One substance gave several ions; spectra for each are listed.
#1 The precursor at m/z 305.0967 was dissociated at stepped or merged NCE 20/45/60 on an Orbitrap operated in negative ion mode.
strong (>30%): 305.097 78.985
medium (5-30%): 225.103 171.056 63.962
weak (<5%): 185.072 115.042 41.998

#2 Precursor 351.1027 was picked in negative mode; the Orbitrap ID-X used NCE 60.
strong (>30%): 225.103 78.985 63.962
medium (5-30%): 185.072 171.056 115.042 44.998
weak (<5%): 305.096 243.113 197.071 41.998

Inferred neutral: 306.1040 from 305.0967 as [M-H]-, 306.1045 from 351.1027 as [M+HCOO]-
1. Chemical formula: C15H18N2O3S
2. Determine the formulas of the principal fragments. from the [M+HCOO]- precursor, 225.103 C14H13N2O-, 171.056 C10H7N2O-, 115.042 C8H5N-, 78.985 CH3O2S-, 63.962 O2S-
3. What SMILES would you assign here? CS(=O)(=O)C1CCCN(C(=O)c2ccc3cc[nH]c3c2)C1
